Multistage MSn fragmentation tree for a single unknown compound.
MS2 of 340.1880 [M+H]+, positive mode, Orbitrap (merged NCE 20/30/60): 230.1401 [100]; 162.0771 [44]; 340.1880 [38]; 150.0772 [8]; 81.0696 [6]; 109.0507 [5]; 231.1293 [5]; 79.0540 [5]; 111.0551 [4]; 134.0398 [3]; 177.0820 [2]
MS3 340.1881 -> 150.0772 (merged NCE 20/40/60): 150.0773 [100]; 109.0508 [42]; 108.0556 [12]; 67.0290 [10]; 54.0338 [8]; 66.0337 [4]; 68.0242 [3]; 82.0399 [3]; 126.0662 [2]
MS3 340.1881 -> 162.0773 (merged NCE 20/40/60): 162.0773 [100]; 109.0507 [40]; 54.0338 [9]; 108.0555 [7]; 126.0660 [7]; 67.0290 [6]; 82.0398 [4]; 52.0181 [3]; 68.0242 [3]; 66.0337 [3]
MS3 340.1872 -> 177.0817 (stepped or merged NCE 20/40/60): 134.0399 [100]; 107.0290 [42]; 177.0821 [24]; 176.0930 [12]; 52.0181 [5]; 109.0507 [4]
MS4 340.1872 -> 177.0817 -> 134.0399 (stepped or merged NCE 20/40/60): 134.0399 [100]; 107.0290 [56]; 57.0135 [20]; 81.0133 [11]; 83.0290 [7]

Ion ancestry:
C17H22N7O+ -(C11H14N2O)-> C6H8N5+
C17H22N7O+ -(C10H14N2O)-> C7H8N5+
{"formula": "C17H21N7O", "smiles": "Cc1cc(OCC2CCN(c3cc(C)nc4ncnn34)CC2)ncn1"}
